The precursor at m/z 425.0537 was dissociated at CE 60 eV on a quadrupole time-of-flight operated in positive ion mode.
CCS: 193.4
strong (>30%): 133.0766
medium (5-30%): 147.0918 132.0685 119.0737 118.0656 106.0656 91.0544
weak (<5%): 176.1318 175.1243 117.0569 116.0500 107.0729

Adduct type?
[M+H]+
Key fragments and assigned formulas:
176.1318 C11H16N2+; 147.0918 C9H11N2+; 133.0766 C8H9N2+; 132.0685 C8H8N2+; 119.0737 C8H9N+; 118.0656 C8H8N+; 106.0656 C7H8N+; 91.0544 C7H7+
What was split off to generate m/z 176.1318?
C7H6BrO3S
Which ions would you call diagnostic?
91.0544 = benzyl/tropylium
Suggest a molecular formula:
C18H21BrN2O3S
Unsaturation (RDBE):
9
Proposed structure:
CCCN1Cc2cccc(NS(=O)(=O)c3cc(Br)cc(OC)c3)c2C1
